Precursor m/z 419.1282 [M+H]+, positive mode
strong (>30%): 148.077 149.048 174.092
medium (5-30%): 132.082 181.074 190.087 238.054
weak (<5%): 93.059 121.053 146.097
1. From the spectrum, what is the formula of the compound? C20H22N2O6S
2. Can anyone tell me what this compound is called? methyl 3-(1-acetyl-2-methyl-2,3-dihydro-1H-indole-5-sulfonamido)-2-hydroxy-4-methylbenzoate
3. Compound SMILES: C1(C)Cc2cc(S(=O)(=O)Nc3c(C)ccc(C(=O)OC)c3O)ccc2N1C(C)=O
4. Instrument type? Bruker timsTOF Pro 2
5. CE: 40 eV
6. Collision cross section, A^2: 192.3
